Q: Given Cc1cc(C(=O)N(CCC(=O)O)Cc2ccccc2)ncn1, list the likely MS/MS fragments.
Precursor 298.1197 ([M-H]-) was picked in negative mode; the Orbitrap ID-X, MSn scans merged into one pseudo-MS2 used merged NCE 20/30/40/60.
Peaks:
93.0458 485
102.0349 28
104.0506 113
132.0455 60
198.1038 48
226.0983 999
298.1192 61
